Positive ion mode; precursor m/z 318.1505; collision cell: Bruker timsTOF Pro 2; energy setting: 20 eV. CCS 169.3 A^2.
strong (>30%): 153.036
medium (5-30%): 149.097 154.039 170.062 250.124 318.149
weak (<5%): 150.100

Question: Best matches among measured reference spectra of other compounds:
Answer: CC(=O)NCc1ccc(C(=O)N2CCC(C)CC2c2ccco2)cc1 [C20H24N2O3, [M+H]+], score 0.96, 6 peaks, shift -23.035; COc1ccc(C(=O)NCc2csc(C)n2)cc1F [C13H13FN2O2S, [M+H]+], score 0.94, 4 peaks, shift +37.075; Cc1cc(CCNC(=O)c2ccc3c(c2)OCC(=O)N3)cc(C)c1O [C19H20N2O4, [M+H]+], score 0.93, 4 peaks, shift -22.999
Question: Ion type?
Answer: [M+H]+
Question: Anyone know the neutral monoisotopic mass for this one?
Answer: 317.1427
Question: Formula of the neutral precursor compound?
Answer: C18H20FNO3
Question: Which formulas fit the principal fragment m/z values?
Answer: 250.124 C14H17FNO2+, 170.062 C8H9FNO2+, 153.036 C8H6FO2+
Question: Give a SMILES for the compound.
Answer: COc1ccc(C(=O)N2CCCCCC2c2ccco2)c(F)c1
